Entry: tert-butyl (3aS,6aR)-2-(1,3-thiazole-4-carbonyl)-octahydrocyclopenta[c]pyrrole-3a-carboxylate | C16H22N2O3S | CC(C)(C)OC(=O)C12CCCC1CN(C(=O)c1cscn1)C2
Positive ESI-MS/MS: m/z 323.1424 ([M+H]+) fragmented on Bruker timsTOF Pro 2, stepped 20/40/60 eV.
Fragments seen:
111.987 100
175.124 34
267.070 25
267.077 18
Ion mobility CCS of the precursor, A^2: 265.1
